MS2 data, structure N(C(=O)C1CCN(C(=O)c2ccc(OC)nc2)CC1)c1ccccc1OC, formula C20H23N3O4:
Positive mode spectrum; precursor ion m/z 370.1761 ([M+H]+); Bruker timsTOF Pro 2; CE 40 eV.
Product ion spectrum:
95.013:6 108.045:7[C6H6NO+] 136.040:100[C7H6NO2+] 138.053:3
Collision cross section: 186.1
